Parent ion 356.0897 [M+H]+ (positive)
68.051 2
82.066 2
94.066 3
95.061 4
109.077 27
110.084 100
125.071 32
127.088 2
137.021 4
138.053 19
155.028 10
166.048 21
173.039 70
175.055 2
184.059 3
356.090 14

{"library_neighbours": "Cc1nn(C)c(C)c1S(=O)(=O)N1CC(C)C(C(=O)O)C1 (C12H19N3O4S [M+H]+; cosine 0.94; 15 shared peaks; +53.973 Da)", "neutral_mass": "355.0814", "candidate_formulas": "C8H15F5N5O3P (-2.4 ppm), C16H14N5O3P (-2.8 ppm), C12H16F3N3O4S (+3.0 ppm), C14H14F5NO4 (-5.3 ppm), C10H22Cl2F2N3O2P (+8.3 ppm); 115 CHNOPSFCl formulas within 10 ppm", "formula": "C12H16F3N3O4S", "groups": "carboxylic acid; sulfonamide; pyrrolidine; pyrazole; trifluoromethyl", "smiles": "Cc1nn(C)c(C)c1S(=O)(=O)N1CC(C(=O)O)C(C(F)(F)F)C1", "instrument": "Bruker timsTOF Pro 2", "collision_energy": "40 eV", "ccs": "171.2"}
